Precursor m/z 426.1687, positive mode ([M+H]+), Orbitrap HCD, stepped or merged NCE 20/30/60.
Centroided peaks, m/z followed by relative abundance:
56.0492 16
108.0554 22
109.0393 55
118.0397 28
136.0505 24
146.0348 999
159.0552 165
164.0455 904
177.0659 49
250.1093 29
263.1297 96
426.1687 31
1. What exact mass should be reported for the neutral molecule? 425.1600
2. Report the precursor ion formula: C23H20N7O2+
3. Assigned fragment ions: 263.1297 C16H15N4+, 177.0659 C9H9N2O2+, 159.0552 C9H7N2O+, 146.0348 C7H4N3O+
4. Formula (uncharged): C23H19N7O2
5. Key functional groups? amide; benzene ring; pyrazole; pyrimidine
6. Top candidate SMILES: Cc1cc(NC(=O)c2nn(C)c3ccccc23)ccc1NC(=O)c1cnn2cccnc12
